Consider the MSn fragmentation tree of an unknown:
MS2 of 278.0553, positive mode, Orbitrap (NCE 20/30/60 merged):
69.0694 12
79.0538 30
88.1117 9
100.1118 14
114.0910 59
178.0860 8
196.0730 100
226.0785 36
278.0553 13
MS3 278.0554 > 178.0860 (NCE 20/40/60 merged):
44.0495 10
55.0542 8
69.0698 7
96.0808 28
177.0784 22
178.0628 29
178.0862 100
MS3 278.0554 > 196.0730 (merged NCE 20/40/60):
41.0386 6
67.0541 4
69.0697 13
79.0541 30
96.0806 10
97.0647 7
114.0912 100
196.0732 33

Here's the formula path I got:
C6H18NO7P2+ -(H3O3P)-> C6H15NO4P+
Which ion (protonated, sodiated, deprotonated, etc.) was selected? [M+H]+. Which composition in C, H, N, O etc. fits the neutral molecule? C6H17NO7P2. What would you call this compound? Neridronic acid. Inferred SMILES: NCCCCCC(O)(P(=O)(O)O)P(=O)(O)O.
